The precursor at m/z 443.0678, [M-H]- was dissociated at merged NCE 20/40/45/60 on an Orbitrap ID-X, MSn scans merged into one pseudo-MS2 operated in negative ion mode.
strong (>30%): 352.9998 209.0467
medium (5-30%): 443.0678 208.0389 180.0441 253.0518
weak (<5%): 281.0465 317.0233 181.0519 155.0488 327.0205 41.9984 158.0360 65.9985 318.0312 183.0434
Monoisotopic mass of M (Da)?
444.0756
Based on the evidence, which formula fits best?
C21H18Cl2N4O3
Main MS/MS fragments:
352.9998 C17H7Cl2N4O-; 209.0467 C11H5N4O-; 208.0389 C11H4N4O-
So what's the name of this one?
2-methoxy-1-methylethyl 2-amino-1-(3,5-dichlorophenyl)-1H-pyrrolo[2,3-b]quinoxaline-3-carboxylate
Inferred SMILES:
COCC(C)OC(=O)c1c(N)n(-c2cc(Cl)cc(Cl)c2)c2nc3ccccc3nc12
